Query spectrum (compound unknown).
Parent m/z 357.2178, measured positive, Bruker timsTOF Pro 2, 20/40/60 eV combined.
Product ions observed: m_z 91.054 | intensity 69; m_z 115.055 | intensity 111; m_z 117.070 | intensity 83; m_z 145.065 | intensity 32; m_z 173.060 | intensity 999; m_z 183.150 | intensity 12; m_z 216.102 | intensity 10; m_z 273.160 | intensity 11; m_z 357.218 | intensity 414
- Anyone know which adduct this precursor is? [M+H]+
- Which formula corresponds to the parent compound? C21H28N2O3
- What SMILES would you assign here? Cc1cc2occ(C(=O)N3CCN(C4CCOCC4)CC3C)c2cc1C
